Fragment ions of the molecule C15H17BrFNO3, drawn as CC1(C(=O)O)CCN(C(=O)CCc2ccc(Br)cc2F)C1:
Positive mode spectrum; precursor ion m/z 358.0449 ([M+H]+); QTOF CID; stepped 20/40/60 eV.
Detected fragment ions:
strong (>30%): 84.081 [C5H10N+] 130.087 [C6H12NO2+] 186.956 [C7H5BrF+] 358.045 [C15H18BrFNO3+]
medium (5-30%): 112.077 [C6H10NO+] 122.053 [C8H7F+] 200.972 [C8H7BrF+] 312.039 [C14H16BrFNO+]
